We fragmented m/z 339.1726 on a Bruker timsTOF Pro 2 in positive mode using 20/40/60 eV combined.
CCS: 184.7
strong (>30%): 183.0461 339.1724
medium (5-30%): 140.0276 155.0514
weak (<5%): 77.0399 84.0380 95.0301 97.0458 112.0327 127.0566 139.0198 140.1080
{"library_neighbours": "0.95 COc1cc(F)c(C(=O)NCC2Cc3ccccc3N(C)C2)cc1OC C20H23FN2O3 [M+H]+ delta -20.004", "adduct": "[M+H]+", "formula": "C17H23FN2O4", "smiles": "COc1cc(F)c(C(=O)N2CCC3OCCN(C)C3C2)cc1OC"}
